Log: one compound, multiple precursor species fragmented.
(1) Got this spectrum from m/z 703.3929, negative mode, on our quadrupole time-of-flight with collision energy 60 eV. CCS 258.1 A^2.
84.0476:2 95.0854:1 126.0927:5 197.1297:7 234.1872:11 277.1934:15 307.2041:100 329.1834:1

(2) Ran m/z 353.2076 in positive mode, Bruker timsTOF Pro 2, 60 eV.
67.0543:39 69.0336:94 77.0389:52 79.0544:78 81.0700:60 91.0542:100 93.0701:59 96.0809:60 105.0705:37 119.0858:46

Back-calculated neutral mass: 352.2001 from 703.3929 as [2M-H]-, 352.2003 from 353.2076 as [M+H]+.
FORMULA: C18H28N2O5
FRAGMENTS: from the [2M-H]- precursor, 307.2041 C17H27N2O3-; 277.1934 C16H25N2O2-; 234.1872 C15H24NO-; 197.1297 C10H17N2O2-; 126.0927 C7H12NO-
SMILES: C(N)(=O)C1CCOC1C1CCN(C(=O)C(C(=O)O)C2CCCC2)CC1
